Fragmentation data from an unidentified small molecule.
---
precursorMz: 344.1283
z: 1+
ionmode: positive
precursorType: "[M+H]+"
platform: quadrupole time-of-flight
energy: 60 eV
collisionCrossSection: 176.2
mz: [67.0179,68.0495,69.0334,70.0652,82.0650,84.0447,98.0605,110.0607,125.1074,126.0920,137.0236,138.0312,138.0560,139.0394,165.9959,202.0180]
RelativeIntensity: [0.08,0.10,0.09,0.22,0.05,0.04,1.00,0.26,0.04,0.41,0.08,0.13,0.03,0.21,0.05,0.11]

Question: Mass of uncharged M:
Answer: 343.1202
Question: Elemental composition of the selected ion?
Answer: C14H22N3O5S+
Question: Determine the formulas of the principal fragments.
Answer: 202.0180 C7H8NO4S+; 126.0920 C7H12NO+; 110.0607 C6H8NO+; 98.0605 C5H8NO+; 70.0652 C4H8N+; 69.0334 C4H5O+; 68.0495 C4H6N+; 67.0179 C4H3O+
Question: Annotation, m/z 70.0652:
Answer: C4H8N+
Question: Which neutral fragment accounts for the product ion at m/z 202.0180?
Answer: C7H14N2O
Question: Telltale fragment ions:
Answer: 70.0652 = pyrrolinium (proline/pyrrolidine immonium)
Question: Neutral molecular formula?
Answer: C14H21N3O5S
Question: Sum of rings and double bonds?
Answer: 6
Question: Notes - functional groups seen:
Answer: amide, lactam, sulfonamide, furan
Question: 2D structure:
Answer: Cc1oc(C)c(C(=O)NCCCN2CCCC2=O)c1S(N)(=O)=O
